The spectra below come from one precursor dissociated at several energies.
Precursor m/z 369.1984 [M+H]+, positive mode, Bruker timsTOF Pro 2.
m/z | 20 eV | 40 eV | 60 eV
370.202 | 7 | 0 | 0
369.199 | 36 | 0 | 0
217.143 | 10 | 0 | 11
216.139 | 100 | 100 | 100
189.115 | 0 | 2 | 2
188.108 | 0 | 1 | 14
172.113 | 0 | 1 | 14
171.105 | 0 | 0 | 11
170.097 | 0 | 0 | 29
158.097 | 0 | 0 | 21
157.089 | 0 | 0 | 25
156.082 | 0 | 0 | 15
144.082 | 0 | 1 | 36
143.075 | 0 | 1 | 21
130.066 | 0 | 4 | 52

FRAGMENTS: 158.097 C11H12N+
FORMULA: C22H25FN2O2
SMILES: CC(C(=O)NCc1ccc(F)cc1)N1CC2(CCOCC2)c2ccccc21
